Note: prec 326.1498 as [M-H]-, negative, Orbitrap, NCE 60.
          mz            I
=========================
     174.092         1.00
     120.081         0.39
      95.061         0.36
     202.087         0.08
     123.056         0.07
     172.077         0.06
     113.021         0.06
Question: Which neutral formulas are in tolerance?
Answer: C11H18FN9O2 (+1.0 ppm), C12H26ClN3O5 (+3.0 ppm), C16H23F2N3S (-3.1 ppm), C18H21N3O3 (-3.7 ppm), C10H23ClFN7O2 (-4.6 ppm); 18 CHNOPSFCl formulas within 5 ppm
Question: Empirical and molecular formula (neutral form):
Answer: C18H21N3O3
Question: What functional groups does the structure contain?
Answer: amide; benzene ring; furan
Question: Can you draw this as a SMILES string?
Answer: CC(=NNC(=O)CCC(=O)Nc1ccc(C)c(C)c1)c1ccco1
